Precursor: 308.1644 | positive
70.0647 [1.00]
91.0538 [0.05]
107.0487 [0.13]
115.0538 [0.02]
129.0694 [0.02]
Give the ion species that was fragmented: [M+H-H2O]+. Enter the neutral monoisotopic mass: 325.1678. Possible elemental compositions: C20H23NO3 (-0.3 ppm), C14H29Cl2N3O (-3.3 ppm), C15H23F4NO2 (+3.7 ppm); 16 CHNOPSFCl formulas within 5 ppm. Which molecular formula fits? C20H23NO3. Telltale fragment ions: 107.0487 = hydroxybenzyl, 91.0538 = benzyl/tropylium, 70.0647 = pyrrolinium (proline/pyrrolidine immonium). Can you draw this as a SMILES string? O=C(Cc1ccc(O)cc1)N1CCCC1CC(O)c1ccccc1. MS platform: Orbitrap ID-X. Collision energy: NCE 60%.
